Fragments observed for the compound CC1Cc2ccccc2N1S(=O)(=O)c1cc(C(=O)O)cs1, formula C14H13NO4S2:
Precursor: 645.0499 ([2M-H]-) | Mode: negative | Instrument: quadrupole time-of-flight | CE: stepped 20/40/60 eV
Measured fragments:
tall (30-100%) | 132.0822 / 196.0440 / 322.0212
medium (5-30%) | 80.9815
Ion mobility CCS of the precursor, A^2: 231.8
